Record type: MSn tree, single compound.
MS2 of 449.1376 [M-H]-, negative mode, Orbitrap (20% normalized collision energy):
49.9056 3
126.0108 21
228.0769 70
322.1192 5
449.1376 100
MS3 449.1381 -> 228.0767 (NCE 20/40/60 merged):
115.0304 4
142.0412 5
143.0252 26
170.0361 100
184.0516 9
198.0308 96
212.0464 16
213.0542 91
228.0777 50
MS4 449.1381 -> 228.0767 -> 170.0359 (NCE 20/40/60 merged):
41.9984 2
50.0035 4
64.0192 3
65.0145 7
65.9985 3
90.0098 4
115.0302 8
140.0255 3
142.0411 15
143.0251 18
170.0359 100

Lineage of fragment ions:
C24H22ClN4O3- -(C12H12ClNO)-> C12H10N3O2- -(C3H6O)-> C9H4N3O-
1. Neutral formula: C24H23ClN4O3
2. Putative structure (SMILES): c1ccc(Cl)cc1NC(=O)C1CCN(c2c(C#N)cnc3cc(OC)c(OC)cc23)CC1
3. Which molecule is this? N-(3-CHLOROPHENYL)-1-(3-CYANO-6,7-DIMETHOXYQUINOLIN-4-YL)PIPERIDINE-4-CARBOXAMIDE
